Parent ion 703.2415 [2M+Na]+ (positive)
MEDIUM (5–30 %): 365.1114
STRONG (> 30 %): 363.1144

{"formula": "C16H21FN2O3S", "precursor_ion": "C32H42F2N4NaO6S2+", "instrument": "Bruker timsTOF Pro 2", "collision_energy": "60 eV", "ccs": "257.2"}
